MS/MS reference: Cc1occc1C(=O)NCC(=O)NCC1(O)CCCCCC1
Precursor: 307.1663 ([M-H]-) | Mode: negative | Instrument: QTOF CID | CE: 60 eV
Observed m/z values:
81.035 100%, 108.043 16%, 96.045 12%, 99.018 12%, 113.035 11%, 94.030 9%, 124.039 9%, 83.053 9%, 85.040 8%, 93.035 7%, 94.027 5%, 144.043 4%
CCS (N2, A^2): 175.8
